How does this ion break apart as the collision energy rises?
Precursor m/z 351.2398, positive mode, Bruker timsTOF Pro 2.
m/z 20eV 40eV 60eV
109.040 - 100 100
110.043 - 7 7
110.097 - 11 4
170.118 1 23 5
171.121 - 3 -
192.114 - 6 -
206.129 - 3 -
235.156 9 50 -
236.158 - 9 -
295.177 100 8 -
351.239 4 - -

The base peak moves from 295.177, C14H23N4O3+, at the lowest energy to 109.040, C5H5N2O+, at the highest.
1. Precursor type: [M+H]+
2. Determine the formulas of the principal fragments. 295.177 C14H23N4O3+; 235.156 C12H19N4O+; 170.118 C9H16NO2+; 110.097 C7H12N+; 109.040 C5H5N2O+
3. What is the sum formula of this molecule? C18H30N4O3
4. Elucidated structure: Cn1cc(C(=O)NCC2CCN(CCC(=O)OC(C)(C)C)CC2)cn1
